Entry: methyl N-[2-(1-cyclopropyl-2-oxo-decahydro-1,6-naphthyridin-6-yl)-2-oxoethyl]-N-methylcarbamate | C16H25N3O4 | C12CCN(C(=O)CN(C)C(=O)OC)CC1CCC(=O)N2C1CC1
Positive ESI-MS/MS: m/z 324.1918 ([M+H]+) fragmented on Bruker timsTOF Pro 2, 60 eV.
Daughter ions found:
mz <- c(82.066, 91.056, 94.065, 96.081, 99.056, 102.056, 110.060, 122.097)
i <- c(0.182, 0.082, 0.088, 0.094, 0.078, 1.000, 0.062, 0.159)
annotation <- c("C5H8N+", "C7H7+", "C6H8N+", "C6H10N+", "C4H7N2O+", "C4H8NO2+", "C6H8NO+", "C8H12N+")
CCS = 166.6
